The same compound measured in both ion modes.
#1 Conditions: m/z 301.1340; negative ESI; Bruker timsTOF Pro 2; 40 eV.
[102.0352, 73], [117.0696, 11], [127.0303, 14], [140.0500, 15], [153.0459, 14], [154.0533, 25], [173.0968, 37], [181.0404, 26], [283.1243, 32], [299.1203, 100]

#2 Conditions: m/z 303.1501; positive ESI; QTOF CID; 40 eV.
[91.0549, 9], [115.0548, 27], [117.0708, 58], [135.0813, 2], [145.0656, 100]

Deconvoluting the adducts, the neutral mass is 302.1413 from 301.1340 as [M-H]-, 302.1428 from 303.1501 as [M+H]+.
FORMULA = C20H18N2O
FRAGMENTS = from the [M+H]+ precursor, 145.0656 C10H9O+; 117.0708 C9H9+; 115.0548 C9H7+; 91.0549 C7H7+
SMILES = N#Cc1cccc(C2(NC(=O)c3ccc4c(c3)CCC4)CC2)c1
NAME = N-[1-(3-cyanophenyl)cyclopropyl]-2,3-dihydro-1H-indene-5-carboxamide
